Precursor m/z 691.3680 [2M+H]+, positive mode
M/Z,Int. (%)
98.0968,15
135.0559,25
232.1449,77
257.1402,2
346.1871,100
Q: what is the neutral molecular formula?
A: C17H23N5O3
Q: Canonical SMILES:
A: COCc1nc(C2CCCCCN2C(=O)c2cc(C3CC3)[nH]n2)no1
Q: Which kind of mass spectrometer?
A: Bruker timsTOF Pro 2
Q: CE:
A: stepped 20/40/60 eV
Q: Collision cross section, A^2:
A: 269.7
